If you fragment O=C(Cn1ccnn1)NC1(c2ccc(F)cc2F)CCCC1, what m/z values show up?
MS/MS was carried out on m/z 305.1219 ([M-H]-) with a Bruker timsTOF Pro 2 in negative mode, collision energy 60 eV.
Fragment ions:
{"masses": [73.0085, 93.0149, 107.0369, 107.0518, 113.0207, 124.0317, 127.0543, 148.0328, 152.0312, 174.0491, 175.0565, 177.0716], "heights": [14, 100, 3, 6, 9, 2, 3, 10, 2, 4, 35, 29], "ion": ["C6H-", "C6H2F-", "", "C7H7O-", "C6H3F2-", "", "", "", "C8H4F2N-", "", "", ""]}
